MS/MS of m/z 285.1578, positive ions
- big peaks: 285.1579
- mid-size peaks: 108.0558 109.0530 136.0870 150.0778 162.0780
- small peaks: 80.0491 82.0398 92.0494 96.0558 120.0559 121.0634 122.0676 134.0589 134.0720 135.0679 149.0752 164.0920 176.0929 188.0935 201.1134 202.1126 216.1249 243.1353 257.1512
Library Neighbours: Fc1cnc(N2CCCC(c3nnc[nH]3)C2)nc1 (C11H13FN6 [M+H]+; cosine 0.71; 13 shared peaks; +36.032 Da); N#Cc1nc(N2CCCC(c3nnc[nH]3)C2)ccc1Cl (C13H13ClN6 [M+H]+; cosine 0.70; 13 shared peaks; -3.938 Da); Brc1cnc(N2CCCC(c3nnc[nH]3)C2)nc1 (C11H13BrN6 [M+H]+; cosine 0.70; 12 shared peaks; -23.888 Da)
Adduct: [M+H]+
Neutral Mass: 284.1498
Candidate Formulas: C13H16N8 (+2.6 ppm), C9H24N4O4S (-4.6 ppm), C10H22F2N4OS (+8.0 ppm), C10H20N8S (-9.3 ppm); 19 CHNOPSFCl formulas within 10 ppm
Formula: C13H16N8
Fragments: 216.1249 C11H14N5+, 201.1134 C11H13N4+, 162.0780 C7H8N5+, 150.0778 C6H8N5+, 136.0870 C7H10N3+, 120.0559 C6H6N3+, 109.0530 C4H5N4+, 108.0558 C5H6N3+
Smiles: Cc1cc(N2CCCC(c3nnc[nH]3)C2)n2ncnc2n1
Name: 1-{5-methyl-[1,2,4]triazolo[1,5-a]pyrimidin-7-yl}-3-(4H-1,2,4-triazol-3-yl)piperidine
Instrument: Bruker timsTOF Pro 2
Collision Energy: 20/40/60 eV combined
Ccs: 161.8
